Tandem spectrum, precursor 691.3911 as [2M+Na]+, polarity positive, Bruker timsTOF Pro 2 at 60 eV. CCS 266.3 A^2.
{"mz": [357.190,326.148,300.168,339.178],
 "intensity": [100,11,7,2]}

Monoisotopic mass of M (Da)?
334.2005
State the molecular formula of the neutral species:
C17H26N4O3
Which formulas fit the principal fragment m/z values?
357.190 C17H26N4NaO3+; 326.148 C16H21N3NaO3+; 300.168 C15H23N3NaO2+
Inferred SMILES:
CNC(=O)NCCNC(=O)CNC(=O)c1ccc(C(C)(C)C)cc1
Library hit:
2-[(4-tert-butylphenyl)formamido]-N-{2-[(methylcarbamoyl)amino]ethyl}acetamide
